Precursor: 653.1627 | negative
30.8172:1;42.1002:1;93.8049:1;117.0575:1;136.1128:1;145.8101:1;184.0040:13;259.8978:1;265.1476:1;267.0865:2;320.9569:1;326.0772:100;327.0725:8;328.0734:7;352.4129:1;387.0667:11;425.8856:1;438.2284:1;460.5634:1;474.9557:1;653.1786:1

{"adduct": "[2M-H]-", "neutral_mass": "327.0853", "formula": "C14H15F2N3O2S", "precursor_ion": "C28H29F4N6O4S2-", "smiles": "C1CC(O)(C(F)F)CCN1c1nnc(-c2ccc(O)cc2)s1", "instrument": "Bruker timsTOF Pro 2", "collision_energy": "20 eV", "ccs": "235.0"}
